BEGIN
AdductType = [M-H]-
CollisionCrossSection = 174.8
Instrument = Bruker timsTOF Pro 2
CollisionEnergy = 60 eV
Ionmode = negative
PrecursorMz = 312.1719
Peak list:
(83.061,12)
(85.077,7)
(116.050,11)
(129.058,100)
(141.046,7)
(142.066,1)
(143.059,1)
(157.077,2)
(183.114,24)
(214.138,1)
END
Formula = C18H23N3O2
Smiles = O=C(O)C1(CN2CCN(Cc3cc4ccccc4[nH]3)CC2)CC1
